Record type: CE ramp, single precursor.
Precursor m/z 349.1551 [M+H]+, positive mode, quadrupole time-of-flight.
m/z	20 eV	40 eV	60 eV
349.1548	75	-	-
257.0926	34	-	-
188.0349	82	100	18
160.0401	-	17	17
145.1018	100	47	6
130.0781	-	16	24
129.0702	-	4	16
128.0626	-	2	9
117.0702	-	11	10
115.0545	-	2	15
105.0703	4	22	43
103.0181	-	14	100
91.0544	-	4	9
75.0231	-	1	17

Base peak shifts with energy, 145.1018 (C11H13+) first, then 103.0181 (C7H3O+) at the top of the ramp.
Q: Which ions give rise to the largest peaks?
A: 257.0926 C14H13N2O3+; 188.0349 C10H6NO3+; 160.0401 C9H6NO2+; 145.1018 C11H13+; 130.0781 C10H10+; 129.0702 C10H9+; 117.0702 C9H9+; 115.0545 C9H7+
Q: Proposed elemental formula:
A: C21H20N2O3
Q: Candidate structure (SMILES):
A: Cc1ccc(C2CCCN2C(=O)c2ccc3c(c2)C(=O)N(C)C3=O)cc1
